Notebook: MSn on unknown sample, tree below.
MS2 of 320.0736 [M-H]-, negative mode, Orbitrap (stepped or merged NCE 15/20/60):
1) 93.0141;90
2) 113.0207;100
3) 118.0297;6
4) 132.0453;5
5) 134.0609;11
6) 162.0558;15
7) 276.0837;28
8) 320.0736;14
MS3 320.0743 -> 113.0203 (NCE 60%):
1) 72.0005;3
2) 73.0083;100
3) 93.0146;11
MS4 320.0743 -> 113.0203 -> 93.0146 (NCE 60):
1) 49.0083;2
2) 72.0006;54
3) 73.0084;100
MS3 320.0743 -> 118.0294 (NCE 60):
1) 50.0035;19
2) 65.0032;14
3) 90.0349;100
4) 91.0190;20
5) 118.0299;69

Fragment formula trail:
C16H12F2NO4- -(C10H9NO4)-> C6H3F2- -(FH)-> C6H2F-
C16H12F2NO4- -(C9H8F2O3)-> C7H4NO-
Formula: C16H13F2NO4
Smiles: COc1cc(CNC(=O)c2cc(F)ccc2F)ccc1C(=O)O
